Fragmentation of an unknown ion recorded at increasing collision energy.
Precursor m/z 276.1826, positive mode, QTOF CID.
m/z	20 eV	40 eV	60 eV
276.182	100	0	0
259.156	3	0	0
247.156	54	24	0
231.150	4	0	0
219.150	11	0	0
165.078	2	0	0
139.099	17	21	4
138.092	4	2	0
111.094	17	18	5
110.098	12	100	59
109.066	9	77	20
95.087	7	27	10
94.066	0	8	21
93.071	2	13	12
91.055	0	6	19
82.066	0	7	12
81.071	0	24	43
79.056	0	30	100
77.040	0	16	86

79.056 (C6H7+) becomes the base peak at high energy, while 276.182 (C14H22N5O+) holds that role at low energy.
How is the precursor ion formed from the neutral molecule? [M+H]+. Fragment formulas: 247.156 C13H19N4O+, 139.099 C6H11N4+, 111.094 C6H11N2+, 110.098 C7H12N+, 109.066 C7H9O+, 95.087 C7H11+, 94.066 C6H8N+, 93.071 C7H9+. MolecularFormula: C14H21N5O. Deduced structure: O=C(C1NCC12CCCC2)N1CCCn2nncc2C1.
